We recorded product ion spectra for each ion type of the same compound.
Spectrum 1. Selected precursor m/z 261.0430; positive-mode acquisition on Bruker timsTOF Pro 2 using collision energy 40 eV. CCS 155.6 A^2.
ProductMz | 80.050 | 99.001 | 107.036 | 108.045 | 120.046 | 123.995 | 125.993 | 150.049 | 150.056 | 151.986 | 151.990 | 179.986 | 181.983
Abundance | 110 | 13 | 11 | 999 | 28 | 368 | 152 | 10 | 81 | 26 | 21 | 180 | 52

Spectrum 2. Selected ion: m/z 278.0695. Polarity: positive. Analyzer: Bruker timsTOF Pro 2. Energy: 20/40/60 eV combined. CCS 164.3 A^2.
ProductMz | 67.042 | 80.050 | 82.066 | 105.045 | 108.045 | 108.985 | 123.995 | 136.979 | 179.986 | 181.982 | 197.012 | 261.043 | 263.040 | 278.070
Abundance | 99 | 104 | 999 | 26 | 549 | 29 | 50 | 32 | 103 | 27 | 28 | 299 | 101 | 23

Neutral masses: 277.0623 from 261.0430 as [M+H-NH3]+; 277.0622 from 278.0695 as [M+H]+.
Which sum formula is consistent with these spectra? C13H12ClN3O2
Note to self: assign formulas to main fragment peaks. from the [M+H-NH3]+ precursor, 179.986 C8H3ClNO2+; 123.995 C6H3ClN+; 108.045 C6H6NO+; 80.050 C5H6N+
Which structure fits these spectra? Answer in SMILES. Cn1cccc1C(=O)Nc1ccc(Cl)c(C(N)=O)c1
